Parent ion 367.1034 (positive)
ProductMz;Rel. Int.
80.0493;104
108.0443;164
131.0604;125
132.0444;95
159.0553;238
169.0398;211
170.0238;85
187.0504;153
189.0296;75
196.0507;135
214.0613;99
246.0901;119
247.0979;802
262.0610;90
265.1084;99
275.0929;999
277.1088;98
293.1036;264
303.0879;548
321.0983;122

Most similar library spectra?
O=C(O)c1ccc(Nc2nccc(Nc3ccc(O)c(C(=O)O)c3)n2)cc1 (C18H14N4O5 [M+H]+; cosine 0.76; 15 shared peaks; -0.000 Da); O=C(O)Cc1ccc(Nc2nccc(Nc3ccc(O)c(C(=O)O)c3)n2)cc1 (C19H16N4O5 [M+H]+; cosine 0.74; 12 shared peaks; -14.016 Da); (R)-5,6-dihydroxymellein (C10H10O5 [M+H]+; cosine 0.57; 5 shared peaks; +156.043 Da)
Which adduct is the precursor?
[M+H]+
Assigned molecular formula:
C18H14N4O5
Annotate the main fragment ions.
303.0879 C17H11N4O2+, 275.0929 C16H11N4O+, 247.0979 C15H11N4+
Can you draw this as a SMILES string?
C(=O)(O)c1cccc(Nc2nccc(Nc3ccc(O)c(C(=O)O)c3)n2)c1
Instrument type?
Orbitrap ID-X
Which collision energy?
NCE 60%
